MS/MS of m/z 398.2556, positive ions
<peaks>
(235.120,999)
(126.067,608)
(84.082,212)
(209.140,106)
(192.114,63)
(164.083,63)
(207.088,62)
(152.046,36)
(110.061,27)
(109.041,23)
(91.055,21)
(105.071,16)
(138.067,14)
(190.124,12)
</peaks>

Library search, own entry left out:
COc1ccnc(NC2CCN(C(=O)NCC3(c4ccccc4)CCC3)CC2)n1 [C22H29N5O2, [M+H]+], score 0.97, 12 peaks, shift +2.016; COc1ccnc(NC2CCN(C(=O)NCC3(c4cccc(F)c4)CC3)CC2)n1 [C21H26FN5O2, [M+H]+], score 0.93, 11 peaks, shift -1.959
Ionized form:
[M+H]+
Which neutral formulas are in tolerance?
C22H31N5O2 (+1.4 ppm), C19H32FN5O3 (-1.5 ppm), C16H33F2N5O4 (-4.4 ppm), C19H41ClNO3P (-7.4 ppm); 35 CHNOPSFCl formulas within 10 ppm
Formula:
C22H31N5O2
Major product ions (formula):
235.120 C11H15N4O2+; 126.067 C5H8N3O+; 84.082 C5H10N+
Inferred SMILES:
COc1ccnc(NC2CCN(C(=O)NCC(C)(C)Cc3ccccc3)CC2)n1
MS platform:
Bruker timsTOF Pro 2
CE:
40 eV
CCS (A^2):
192.6
